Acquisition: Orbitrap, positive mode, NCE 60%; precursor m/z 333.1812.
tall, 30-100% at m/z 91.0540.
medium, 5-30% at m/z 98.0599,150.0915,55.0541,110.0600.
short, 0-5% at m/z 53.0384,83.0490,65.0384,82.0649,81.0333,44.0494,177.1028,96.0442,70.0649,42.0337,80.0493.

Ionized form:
[M+H]+
neutral_monoisotopic_mass:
332.1736
Formula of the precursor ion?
C18H25N2O4+
Main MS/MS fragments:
150.0915 C9H12NO+, 98.0599 C5H8NO+, 91.0540 C7H7+
Formula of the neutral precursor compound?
C18H24N2O4
Which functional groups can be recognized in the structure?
amide; benzene ring
Putative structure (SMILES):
NC(=O)CC1CN(C(=O)C2(OCc3ccccc3)CCOCC2)C1
What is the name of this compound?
2-{1-[4-(benzyloxy)oxane-4-carbonyl]azetidin-3-yl}acetamide
